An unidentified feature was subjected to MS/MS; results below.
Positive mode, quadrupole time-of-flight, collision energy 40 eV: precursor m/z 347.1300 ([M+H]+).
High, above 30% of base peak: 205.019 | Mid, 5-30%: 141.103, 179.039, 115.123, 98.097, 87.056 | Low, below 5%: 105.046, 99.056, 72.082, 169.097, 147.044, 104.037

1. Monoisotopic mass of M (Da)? 346.1212
2. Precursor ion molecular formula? C15H19N6O2S+
3. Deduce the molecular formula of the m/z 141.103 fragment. C7H13N2O+
4. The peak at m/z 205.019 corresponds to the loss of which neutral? C7H14N2O
5. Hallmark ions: 72.082 = valine immonium
6. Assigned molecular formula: C15H18N6O2S
7. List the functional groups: lactam; urea; pyridine; piperazine
8. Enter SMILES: CC(C)C1C(=O)NCCN1C(=O)Nc1nnc(-c2ccccn2)s1
